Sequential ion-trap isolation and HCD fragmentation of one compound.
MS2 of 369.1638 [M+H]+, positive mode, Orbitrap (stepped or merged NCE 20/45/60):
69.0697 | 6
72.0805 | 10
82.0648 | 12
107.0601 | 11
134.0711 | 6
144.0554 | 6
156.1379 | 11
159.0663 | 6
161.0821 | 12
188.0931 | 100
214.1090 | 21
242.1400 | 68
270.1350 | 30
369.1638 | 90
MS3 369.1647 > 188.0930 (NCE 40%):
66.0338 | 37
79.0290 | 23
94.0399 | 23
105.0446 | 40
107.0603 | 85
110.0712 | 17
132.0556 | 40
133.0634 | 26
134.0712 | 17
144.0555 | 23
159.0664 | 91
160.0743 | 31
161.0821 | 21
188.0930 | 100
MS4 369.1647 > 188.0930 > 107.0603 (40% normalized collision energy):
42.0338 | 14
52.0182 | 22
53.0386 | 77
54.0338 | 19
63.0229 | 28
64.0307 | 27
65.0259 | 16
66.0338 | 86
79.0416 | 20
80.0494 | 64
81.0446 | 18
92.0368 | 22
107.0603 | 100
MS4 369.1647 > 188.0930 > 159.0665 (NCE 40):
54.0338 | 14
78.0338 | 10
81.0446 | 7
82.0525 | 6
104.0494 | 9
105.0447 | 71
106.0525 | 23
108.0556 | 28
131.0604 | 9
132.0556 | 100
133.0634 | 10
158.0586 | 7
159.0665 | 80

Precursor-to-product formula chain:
C16H20F3N6O+ -(C7H10F3NO)-> C9H10N5+ -(C3H3N3)-> C6H7N2+
C16H20F3N6O+ -(C7H10F3NO)-> C9H10N5+ -(CH3N)-> C8H7N4+
Q: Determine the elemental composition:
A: C16H19F3N6O
Q: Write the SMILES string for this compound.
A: Cn1nccc1-c1ccc(N2CCC(C(=O)NCC(F)(F)F)CC2)nn1
